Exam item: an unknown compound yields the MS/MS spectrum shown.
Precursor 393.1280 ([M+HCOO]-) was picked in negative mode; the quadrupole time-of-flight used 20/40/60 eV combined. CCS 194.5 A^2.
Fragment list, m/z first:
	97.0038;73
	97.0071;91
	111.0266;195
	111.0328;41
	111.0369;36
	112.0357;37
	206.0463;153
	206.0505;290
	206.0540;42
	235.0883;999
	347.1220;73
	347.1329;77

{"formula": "C18H21FN2O2S", "smiles": "O=C(CN(CC)C(=O)c1ccc(CC)s1)NCc1ccc(F)cc1", "name": "2-[N-ethyl-1-(5-ethylthiophen-2-yl)formamido]-N-[(4-fluorophenyl)methyl]acetamide"}
